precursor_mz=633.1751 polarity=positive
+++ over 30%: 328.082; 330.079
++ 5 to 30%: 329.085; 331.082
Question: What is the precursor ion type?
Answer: [2M+Na]+
Question: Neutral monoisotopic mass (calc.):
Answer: 305.0931
Question: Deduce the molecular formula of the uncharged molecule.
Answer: C15H16ClN3O2
Question: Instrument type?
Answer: Bruker timsTOF Pro 2
Question: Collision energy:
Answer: 20 eV
Question: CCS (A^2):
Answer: 233.7
